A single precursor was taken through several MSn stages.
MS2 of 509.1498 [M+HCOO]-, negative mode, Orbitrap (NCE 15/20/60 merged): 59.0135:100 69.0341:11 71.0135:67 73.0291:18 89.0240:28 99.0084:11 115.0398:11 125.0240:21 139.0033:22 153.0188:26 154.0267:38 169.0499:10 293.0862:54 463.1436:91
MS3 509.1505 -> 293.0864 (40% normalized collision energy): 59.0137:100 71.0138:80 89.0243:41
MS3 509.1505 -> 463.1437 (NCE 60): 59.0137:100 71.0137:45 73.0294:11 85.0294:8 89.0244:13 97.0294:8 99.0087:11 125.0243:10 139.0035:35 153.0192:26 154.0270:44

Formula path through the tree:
C20H29O15- -(C9H12O6)-> C11H17O9-
C20H29O15- -(CH2O2)-> C19H27O13-
1. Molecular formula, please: C19H28O13
2. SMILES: COc1cc(OC2OC(COC3OCC(O)(CO)C3O)C(O)C(O)C2O)cc(OC)c1O
